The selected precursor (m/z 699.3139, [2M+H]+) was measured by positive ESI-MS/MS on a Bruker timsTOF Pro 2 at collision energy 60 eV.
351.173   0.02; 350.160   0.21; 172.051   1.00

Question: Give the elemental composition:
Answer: C19H19N5O2
Question: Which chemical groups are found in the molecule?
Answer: amide; benzene ring; pyridine; pyrrolidine
Question: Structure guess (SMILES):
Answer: O=C(c1ccc(-c2ncn[nH]2)cc1)N1CCC(OCc2ccncc2)C1
